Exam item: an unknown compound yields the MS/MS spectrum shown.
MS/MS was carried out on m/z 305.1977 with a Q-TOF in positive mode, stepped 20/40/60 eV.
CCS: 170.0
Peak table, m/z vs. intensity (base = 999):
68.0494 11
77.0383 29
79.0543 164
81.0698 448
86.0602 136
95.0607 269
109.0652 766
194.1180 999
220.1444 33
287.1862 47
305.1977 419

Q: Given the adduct [M+H]+, what is the neutral mass? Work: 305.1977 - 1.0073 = 304.1904 Da.
Candidates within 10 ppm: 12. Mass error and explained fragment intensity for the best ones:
C9H24N10S -0.6 ppm, 98%
C16H24N4O2 +1.6 ppm, 100%
C14H29N2O3P -3.8 ppm, 65%
C11H25ClN8 +4.4 ppm, 97%
C9H21FN10O +6.7 ppm, 100%
Fragment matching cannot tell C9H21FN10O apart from C16H24N4O2; the correct formula is C16H24N4O2 (+1.6 ppm, RDBE 7).
Annotated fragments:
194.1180 C11H16NO2+, loss of C5H9N3
109.0652 C7H9O+, loss of C9H16N4O
95.0607 C5H7N2+, loss of C11H18N2O2
81.0698 C6H9+, loss of C10H16N4O2
79.0543 C6H7+, loss of C10H18N4O2
Parts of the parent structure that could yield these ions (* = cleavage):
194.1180 *C(=O)C1CCCCC1N1CCCC1=O
109.0652 *C(=O)C1CCCCC1*
95.0607 *Cc1cn(C)cn1
81.0698 *C1CCCCC1*
Our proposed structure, Cn1cnc(CNC(=O)C2CCCCC2N2CCCC2=O)c1, matches the formula C16H24N4O2.
